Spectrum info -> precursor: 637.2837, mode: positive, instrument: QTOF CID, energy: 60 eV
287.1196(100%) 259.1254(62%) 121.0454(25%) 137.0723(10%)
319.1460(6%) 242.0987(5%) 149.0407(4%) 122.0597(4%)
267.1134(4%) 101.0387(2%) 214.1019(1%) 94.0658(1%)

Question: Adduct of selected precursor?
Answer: [2M+H]+
Question: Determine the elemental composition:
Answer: C17H19FN2O3
Question: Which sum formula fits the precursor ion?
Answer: C34H39F2N4O6+
Question: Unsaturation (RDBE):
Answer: 9
Question: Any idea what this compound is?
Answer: 2-(2-fluorophenyl)-2-methoxy-N-[(6-methyl-2-oxo-1,2-dihydropyridin-4-yl)methyl]propanamide
Question: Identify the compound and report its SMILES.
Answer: COC(C)(C(=O)NCc1cc(C)[nH]c(=O)c1)c1ccccc1F
